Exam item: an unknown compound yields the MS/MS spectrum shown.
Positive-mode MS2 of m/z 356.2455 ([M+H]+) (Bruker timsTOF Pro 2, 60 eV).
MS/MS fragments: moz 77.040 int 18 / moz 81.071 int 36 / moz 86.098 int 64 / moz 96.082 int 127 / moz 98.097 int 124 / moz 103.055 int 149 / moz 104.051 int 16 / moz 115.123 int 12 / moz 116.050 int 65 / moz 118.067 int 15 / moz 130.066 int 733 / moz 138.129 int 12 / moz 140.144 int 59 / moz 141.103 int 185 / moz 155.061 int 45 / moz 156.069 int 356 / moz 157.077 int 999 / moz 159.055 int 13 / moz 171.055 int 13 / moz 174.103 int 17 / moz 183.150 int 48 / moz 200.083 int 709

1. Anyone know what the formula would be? C20H29N5O
2. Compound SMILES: CC(C)N1CCCC(CNC(=O)NCc2ccccc2-n2ccnc2)C1
